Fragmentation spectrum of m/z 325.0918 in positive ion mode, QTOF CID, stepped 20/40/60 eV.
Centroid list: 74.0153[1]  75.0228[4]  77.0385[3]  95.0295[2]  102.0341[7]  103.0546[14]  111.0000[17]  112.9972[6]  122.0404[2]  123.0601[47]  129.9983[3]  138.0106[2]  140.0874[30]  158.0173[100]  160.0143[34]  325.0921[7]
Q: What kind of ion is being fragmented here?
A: [M+H]+
Q: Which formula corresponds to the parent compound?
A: C16H15ClF2N2O
Q: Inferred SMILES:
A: Fc1ccc(CCNC(=O)CNc2ccc(Cl)cc2F)cc1
